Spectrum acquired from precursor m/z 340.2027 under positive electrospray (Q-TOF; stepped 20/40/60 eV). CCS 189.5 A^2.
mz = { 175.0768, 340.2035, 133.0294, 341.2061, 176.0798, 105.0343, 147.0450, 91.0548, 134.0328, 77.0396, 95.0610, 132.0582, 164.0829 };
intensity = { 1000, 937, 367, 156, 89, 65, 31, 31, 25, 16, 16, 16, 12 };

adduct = [M+H]+
formula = C20H25N3O2
fragments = 175.0768 C11H11O2+, 133.0294 C8H5O2+, 105.0343 C7H5O+
diagnostic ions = 105.0343 = benzoyl
groups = amide, benzene ring, piperidine, pyrazole
smiles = Cc1n[nH]cc1C1CCN(C(=O)c2cccc3c2OCC3(C)C)CC1
